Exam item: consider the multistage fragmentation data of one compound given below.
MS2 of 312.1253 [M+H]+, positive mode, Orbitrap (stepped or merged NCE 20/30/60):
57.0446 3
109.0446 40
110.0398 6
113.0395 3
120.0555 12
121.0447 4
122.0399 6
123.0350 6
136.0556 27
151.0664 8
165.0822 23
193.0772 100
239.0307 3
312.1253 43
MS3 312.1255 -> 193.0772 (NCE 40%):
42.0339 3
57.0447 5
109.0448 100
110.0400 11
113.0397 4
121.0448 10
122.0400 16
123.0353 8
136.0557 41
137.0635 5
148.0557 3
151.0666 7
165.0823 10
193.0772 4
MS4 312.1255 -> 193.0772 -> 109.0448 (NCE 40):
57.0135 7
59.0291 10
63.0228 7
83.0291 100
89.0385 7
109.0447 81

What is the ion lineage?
C16H15FN5O+ -(C6H5N3)-> C10H10FN2O+
{"formula": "C16H14FN5O", "smiles": "C(C(=O)NN=C(C)c1ccc(F)cc1)n1nc2ccccc2n1"}
